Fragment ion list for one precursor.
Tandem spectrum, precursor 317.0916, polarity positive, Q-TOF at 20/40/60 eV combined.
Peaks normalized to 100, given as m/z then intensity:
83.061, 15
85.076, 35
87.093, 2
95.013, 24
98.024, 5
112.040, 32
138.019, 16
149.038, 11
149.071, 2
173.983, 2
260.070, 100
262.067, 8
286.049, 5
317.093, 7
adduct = [M+H]+
neutral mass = 316.0841
precursor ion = C11H17N4O5S+
formula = C11H16N4O5S
smiles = CNC(=O)N1CCN(S(=O)(=O)c2ccc(C(N)=O)o2)CC1
name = 4-[(5-carbamoylfuran-2-yl)sulfonyl]-N-methylpiperazine-1-carboxamide
